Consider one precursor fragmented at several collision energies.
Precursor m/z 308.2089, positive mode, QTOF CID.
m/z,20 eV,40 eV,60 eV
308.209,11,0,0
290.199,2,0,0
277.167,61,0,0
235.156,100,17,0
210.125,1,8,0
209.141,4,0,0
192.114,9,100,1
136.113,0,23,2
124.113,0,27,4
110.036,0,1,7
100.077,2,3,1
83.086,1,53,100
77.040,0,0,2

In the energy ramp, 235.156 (C12H19N4O+) starts as the base peak and 83.086 (C6H11+) ends as it.
1. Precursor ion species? [M+H]+
2. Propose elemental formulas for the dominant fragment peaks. 277.167 C14H21N4O2+, 235.156 C12H19N4O+, 192.114 C10H14N3O+, 83.086 C6H11+
3. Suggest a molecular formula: C15H25N5O2
4. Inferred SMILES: CNC(=O)CC(C)NC(=O)c1nnn(CC2CCCC2)c1C
